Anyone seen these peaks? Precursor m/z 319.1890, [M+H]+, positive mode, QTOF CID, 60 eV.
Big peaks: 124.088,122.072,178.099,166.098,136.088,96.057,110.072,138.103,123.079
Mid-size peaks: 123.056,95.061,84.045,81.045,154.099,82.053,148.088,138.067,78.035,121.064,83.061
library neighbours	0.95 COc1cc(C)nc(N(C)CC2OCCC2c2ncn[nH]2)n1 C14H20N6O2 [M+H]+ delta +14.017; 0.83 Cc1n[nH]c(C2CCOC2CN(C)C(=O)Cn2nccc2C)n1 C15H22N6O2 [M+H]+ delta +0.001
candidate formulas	C15H22N6O2 (+4.1 ppm), C12H26N6O2S (-6.5 ppm), C16H27FO5 (-7.9 ppm), C12H23F5N4 (-8.1 ppm); 22 CHNOPSFCl formulas within 10 ppm
formula	C15H22N6O2
precursor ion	C15H23N6O2+
smiles	COc1cc(C)nc(N(C)CC2OCCC2c2nc(C)n[nH]2)n1
